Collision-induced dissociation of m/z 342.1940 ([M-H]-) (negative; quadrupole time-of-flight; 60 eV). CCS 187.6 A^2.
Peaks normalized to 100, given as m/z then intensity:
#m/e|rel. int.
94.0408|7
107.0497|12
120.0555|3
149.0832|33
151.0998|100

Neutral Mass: 343.2008
Precursor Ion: C18H24N5O2-
Fragments: 151.0998 C7H11N4-, 149.0832 C7H9N4-, 120.0555 C6H6N3-, 107.0497 C7H7O-, 94.0408 C4H4N3-
Formula: C18H25N5O2
Rdbe: 9
Groups: methoxy; urea; benzene ring; piperidine
Smiles: COc1ccc(C)cc1C(C)NC(=O)N1CCC(c2nnc[nH]2)CC1
Name: N-[1-(2-methoxy-5-methylphenyl)ethyl]-4-(4H-1,2,4-triazol-3-yl)piperidine-1-carboxamide
